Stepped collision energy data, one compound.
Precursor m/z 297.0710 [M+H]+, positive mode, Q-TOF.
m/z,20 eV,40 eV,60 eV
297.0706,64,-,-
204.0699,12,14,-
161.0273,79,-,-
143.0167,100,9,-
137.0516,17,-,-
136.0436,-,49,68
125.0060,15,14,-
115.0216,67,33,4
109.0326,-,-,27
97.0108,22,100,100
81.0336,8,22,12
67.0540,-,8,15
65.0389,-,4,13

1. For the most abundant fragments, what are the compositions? 137.0516 C7H6FN2+, 115.0216 C5H7OS+, 109.0326 C3H9O2S+, 97.0108 C5H5S+, 67.0540 C5H7+
2. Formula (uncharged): C13H13FN2O3S
3. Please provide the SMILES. O=S1(=O)CCCC1Cc1nc(-c2ccccc2F)no1
